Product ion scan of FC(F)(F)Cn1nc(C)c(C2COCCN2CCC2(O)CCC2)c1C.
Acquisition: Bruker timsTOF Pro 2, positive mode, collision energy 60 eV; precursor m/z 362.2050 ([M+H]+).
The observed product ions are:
>30%: m/z 124.0373 191.0798 [C8H10F3N2+]
5-30%: m/z 122.0841 [C7H10N2+] 205.0951 [C9H12F3N2+]
<5%: m/z 82.0653 [C5H8N+] 135.0921 [C8H11N2+] 150.0543 221.0887
Ion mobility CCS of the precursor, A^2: 176.0
